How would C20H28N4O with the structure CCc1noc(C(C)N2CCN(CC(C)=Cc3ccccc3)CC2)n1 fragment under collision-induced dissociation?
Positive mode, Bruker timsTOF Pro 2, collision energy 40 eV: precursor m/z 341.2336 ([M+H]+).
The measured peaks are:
mz,intensity,formula
243.186,39,C16H23N2+
152.132,31,
131.087,999,C10H11+
129.071,86,C10H9+
116.063,70,C9H8+
115.055,30,C9H7+
91.055,338,C7H7+
84.081,37,C5H10N+
